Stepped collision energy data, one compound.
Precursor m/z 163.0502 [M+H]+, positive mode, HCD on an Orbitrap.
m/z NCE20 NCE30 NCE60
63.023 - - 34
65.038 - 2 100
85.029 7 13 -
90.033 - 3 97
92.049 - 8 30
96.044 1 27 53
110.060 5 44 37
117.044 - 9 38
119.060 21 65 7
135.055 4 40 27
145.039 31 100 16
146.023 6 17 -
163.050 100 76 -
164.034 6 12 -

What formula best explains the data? C8H6N2O2. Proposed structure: O=C(O)c1cnn2ccccc12. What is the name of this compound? Pyrazolo[1,5-a]pyridine-3-carboxylic acid.
